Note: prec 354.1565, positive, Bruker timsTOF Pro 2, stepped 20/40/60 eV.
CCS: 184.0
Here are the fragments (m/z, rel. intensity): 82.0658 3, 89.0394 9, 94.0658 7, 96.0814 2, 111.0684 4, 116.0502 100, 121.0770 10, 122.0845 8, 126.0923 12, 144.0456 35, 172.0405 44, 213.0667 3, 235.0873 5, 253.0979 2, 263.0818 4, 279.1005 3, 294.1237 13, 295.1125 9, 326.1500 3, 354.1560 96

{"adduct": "[M+H]+", "formula": "C18H19N5O3", "smiles": "COC1CN(C(=O)c2cc(O)nc3ccccc23)CC1c1cn(C)nn1"}
